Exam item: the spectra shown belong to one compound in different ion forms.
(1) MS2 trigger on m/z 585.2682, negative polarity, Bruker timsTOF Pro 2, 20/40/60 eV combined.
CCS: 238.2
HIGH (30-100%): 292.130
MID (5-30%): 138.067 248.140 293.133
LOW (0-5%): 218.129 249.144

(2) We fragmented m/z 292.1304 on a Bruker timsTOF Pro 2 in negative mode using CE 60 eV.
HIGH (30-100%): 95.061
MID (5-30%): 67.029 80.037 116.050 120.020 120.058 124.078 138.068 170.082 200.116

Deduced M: 293.1377 from 585.2682 as [2M-H]-, 293.1377 from 292.1304 as [M-H]-.
Formula	C14H19N3O4
Fragments	from the [2M-H]- precursor, 292.130 C14H18N3O4-; 248.140 C13H18N3O2-; 138.067 C6H8N3O-
Smiles	CCc1cc(C(=O)N2CC3COCCC3(C(=O)O)C2)n[nH]1
